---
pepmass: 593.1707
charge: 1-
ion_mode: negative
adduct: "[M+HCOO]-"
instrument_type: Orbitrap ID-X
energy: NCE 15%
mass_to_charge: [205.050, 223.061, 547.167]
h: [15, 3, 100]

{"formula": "C23H32O15", "precursor_ion": "C24H33O17-", "fragments": "547.167 C23H31O15-; 205.050 C11H9O4-", "class": "Cinnamic acids and derivatives / Hydroxycinnamic acids and derivatives", "smiles": "COc1cc(C=CC(=O)OC2C(O)C(CO)OC2(CO)OC2OC(CO)C(O)C(O)C2O)cc(OC)c1O", "name": "Sibiricose A6"}
